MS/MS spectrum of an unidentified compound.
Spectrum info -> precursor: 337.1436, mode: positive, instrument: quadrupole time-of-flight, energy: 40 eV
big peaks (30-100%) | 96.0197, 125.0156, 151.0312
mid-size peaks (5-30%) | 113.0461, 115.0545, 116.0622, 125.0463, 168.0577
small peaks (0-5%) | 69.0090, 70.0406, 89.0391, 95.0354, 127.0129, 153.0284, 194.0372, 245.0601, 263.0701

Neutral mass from [M+H]+: 337.1436 - 1.0073 = 336.1363 Da.
Neutral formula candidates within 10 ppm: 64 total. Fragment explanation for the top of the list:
C14H20N6O2S -1.6 ppm, 100%
C16H21ClN4O2 +3.0 ppm, 100%
C15H21N4O3P +3.6 ppm, 100%
C14H17FN6O3 +5.1 ppm, 100%
Product-ion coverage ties C16H21ClN4O2 with C14H20N6O2S; formula assigned as C16H21ClN4O2 (+3.0 ppm, RDBE 8).
Interpreting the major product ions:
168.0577 C9H11ClN+, loss of C7H11N3O2
151.0312 C9H8Cl+, loss of C7H14N4O2
125.0463 C4H5N4O+, loss of C12H17ClO
125.0156 C7H6Cl+, loss of C9H16N4O2; chlorobenzyl
116.0622 C9H8+, loss of C7H14ClN4O2
115.0545 C9H7+, loss of C7H15ClN4O2
96.0197 C3H2N3O+, loss of C13H20ClNO
Annotation: CC(C)(C)n1cnc(C(=O)NCC(CO)c2ccccc2Cl)n1, C16H21ClN4O2
